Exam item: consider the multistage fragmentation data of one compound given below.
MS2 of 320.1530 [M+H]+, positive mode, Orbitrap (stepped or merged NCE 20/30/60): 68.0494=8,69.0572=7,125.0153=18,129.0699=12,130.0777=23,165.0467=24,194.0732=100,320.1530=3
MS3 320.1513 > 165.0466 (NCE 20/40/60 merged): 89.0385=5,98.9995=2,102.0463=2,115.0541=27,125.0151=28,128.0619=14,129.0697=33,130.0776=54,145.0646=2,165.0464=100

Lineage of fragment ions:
C17H23ClN3O+ -(C7H13N3O)-> C10H10Cl+
Formula	C17H22ClN3O
Smiles	CC(C)(C)c1nnc(CN2CCCC2c2ccccc2Cl)o1
